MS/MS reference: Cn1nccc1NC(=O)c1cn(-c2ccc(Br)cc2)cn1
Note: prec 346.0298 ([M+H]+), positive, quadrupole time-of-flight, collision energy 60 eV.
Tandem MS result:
102.035	10
104.049	11
114.035	3
115.042	45
117.058	19
124.051	9	C5H6N3O+
142.053	100	C9H6N2+
143.038	8
144.068	12	C9H8N2+
154.949	17	C6H4Br+
170.049	61
181.960	11
193.961	32
248.966	36	C10H6BrN2O+
